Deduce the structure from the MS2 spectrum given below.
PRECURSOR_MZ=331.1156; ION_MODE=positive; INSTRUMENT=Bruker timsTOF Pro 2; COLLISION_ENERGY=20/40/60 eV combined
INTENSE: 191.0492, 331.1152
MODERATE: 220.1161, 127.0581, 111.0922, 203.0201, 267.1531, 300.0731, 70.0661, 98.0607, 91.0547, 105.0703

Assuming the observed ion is [M+H]+, M is 331.1156 - 1.0073 = 330.1083 Da.
71 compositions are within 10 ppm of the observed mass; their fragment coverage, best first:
C14H22N2O3S2 +3.5 ppm, 96%
C12H16F2N6OS +2.7 ppm, 90%
C9H17F3N6O2S -0.8 ppm, 78%
Scoring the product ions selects C14H22N2O3S2 (mass error +3.5 ppm, RDBE 5).
The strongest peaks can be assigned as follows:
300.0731 C13H18NO3S2+, loss of methylamine (CH5N)
203.0201 C8H11O2S2+, loss of C6H12N2O
127.0581 C7H11S+, loss of C7H12N2O3S
111.0922 C6H11N2+, loss of C8H12O3S2
70.0661 C4H8N+, loss of C10H15NO3S2; pyrrolinium (proline/pyrrolidine immonium)
Hence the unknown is CNC(=O)C1CCN(S(=O)(=O)c2ccc(C(C)(C)C)s2)C1, corresponding to C14H22N2O3S2.
